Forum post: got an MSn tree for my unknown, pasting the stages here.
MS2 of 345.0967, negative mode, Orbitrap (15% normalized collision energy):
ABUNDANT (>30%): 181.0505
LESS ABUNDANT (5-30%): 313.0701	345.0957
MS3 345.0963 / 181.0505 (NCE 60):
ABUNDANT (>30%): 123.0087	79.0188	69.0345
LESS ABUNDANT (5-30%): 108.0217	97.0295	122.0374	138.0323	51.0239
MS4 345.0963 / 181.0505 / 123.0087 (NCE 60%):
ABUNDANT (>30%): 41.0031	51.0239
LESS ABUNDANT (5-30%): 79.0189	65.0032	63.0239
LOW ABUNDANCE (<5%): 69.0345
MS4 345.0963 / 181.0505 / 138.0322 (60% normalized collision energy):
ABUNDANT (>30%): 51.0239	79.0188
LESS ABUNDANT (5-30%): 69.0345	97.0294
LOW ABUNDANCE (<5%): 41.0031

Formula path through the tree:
C18H17O7-, minus C9H8O3 gives C9H9O4-, minus C3H6O gives C6H3O3-
C18H17O7-, minus C9H8O3 gives C9H9O4-, minus C2H3O gives C7H6O3-
What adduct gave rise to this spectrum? [M-H]-. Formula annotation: C18H18O7. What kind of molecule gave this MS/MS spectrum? Benzene and substituted derivatives / Benzophenones. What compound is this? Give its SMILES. COC(=O)c1cc(O)cc(OC)c1C(=O)c1c(O)cc(C)cc1OC. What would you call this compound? Monomethylsulochrin.
